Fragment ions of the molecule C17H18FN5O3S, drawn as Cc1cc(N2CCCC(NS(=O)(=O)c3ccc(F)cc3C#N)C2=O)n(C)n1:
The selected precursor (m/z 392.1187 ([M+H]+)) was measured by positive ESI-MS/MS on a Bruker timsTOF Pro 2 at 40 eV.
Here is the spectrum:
strong (>30%): 113.071 [C5H9N2O+] 124.088 137.096 164.119 [C9H14N3+] 207.124 [C10H15N4O+] 392.119 [C17H19FN5O3S+]
medium (5-30%): 112.087 [C5H10N3+] 123.092 [C7H11N2+] 136.088 153.127 179.130 [C9H15N4+] 183.987 [C7H3FNO2S+] 253.045 [C11H10FN2O2S+] 364.125 [C16H19FN5O2S+]
